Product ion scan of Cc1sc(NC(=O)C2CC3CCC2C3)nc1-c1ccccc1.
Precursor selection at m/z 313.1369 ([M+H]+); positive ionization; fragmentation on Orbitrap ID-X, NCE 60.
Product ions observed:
- STRONG (>30%): 95.085 [C7H11+] 191.064 [C10H11N2S+]
- MEDIUM (5-30%): 67.054 [C5H7+] 123.024 149.042
- WEAK (<5%): 105.070 [C8H9+] 132.080 134.018
